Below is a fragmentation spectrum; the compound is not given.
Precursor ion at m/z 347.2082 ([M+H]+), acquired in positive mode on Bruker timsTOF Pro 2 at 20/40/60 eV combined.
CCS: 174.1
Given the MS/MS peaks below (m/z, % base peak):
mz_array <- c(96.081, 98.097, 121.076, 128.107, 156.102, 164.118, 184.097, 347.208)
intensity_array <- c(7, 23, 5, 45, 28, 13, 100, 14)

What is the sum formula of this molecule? C18H26N4O3
Q: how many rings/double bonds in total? 8
What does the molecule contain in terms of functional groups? amide, lactam, methoxy, aniline nitrogen, pyridine, piperazine
Structure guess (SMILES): COC1CCCCN(CC(=O)N2CCN(c3ccccn3)CC2)C1=O
